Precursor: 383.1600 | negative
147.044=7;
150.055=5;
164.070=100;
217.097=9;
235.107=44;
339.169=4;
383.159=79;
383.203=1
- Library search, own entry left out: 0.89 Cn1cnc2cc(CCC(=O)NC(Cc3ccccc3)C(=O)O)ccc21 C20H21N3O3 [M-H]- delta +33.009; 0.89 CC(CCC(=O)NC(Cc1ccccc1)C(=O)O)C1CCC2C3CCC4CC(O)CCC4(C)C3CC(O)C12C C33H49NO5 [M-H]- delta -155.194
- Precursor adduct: [M-H]-
- Formula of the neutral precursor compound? C21H24N2O5
- Annotate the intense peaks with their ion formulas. 235.107 C12H15N2O3-, 217.097 C12H13N2O2-, 164.070 C9H10NO2-, 150.055 C8H8NO2-, 147.044 C9H7O2-
- Deduced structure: COc1ccc(C(=O)NCCCC(=O)NC(Cc2ccccc2)C(=O)O)cc1
- Instrument: Orbitrap ID-X
- Which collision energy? NCE 20
